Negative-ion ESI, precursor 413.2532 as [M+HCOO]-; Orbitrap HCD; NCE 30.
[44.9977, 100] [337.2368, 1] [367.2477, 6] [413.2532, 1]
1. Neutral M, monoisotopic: 368.2563
2. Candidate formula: C21H36O5
3. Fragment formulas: 367.2477 C21H35O5-
4. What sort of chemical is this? Hydroxysteroids
5. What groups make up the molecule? alcohol, steroid-type tetracycle
6. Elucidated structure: CC12CCC(O)CC1CCC1C2C(O)CC2(C)C1CCC2(O)C(O)CO
7. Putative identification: Cortol
